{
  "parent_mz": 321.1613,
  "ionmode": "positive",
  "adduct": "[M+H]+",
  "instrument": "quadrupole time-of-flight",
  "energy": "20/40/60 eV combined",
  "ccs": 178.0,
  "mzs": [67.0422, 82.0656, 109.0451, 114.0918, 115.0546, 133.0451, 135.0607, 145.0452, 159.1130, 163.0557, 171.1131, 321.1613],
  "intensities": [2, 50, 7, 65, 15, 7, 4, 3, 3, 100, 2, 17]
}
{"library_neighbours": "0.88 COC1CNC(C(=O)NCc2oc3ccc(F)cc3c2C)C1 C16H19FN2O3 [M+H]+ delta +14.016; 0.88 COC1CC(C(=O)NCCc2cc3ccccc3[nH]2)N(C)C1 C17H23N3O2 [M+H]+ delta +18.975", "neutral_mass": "320.1536", "formula": "C17H21FN2O3", "groups": "amide; methoxy; tertiary amine; benzene ring; pyrrolidine; furan; aryl fluoride", "smiles": "COC1CC(C(=O)NCc2oc3ccc(F)cc3c2C)N(C)C1"}
